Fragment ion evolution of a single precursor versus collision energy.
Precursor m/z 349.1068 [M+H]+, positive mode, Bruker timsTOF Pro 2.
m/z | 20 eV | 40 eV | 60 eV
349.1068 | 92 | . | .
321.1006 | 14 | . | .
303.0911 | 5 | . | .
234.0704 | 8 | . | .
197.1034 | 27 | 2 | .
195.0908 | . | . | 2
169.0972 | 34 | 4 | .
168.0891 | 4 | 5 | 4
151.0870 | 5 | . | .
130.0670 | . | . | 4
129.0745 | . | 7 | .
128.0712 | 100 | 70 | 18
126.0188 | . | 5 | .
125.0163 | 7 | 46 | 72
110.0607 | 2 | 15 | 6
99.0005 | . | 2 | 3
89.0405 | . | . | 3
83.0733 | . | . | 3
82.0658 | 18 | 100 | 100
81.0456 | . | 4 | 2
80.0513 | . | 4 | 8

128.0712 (C6H10NO2+) dominates at low energy and 82.0658 (C5H8N+) at high energy.
Question: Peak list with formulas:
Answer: 197.1034 C8H13N4O2+; 128.0712 C6H10NO2+; 125.0163 C7H6Cl+; 110.0607 C6H8NO+; 82.0658 C5H8N+
Question: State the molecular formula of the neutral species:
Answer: C16H17ClN4O3
Question: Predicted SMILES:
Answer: O=C(Cc1ccc(Cl)cc1)NC1CC(C(=O)O)CC1n1ccnn1
